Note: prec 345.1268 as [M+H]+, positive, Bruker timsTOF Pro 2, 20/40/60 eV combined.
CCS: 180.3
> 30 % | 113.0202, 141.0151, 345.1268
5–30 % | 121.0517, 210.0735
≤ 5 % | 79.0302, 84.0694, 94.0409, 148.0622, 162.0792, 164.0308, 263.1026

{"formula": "C16H14F2N6O", "smiles": "O=C(c1ccc(F)c(F)c1)N1CCN(c2ccc3nncn3n2)CC1"}
